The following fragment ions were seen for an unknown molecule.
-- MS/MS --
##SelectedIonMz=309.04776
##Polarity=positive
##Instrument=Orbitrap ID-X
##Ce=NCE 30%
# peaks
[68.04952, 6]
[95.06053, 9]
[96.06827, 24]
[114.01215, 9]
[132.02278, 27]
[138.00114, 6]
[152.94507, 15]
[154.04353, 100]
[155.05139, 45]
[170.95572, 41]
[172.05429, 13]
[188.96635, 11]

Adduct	[M+H]+
Formula	C12H12N4O2S2
Smiles	C=CCn1c(CSc2ccccc2[N+](=O)[O-])n[nH]c1=S
